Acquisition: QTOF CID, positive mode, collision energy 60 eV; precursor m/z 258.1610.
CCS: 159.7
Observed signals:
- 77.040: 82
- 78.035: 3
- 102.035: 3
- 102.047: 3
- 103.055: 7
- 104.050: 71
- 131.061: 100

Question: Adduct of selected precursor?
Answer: [M+H]+
Question: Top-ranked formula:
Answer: C15H19N3O
Question: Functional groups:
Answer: tertiary amine; benzene ring; morpholine; pyrazole
Question: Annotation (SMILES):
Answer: c1ccc2c(CN3CCOCC3C3CC3)n[nH]c2c1
Question: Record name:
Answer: 3-[(3-cyclopropylmorpholin-4-yl)methyl]-1H-indazole
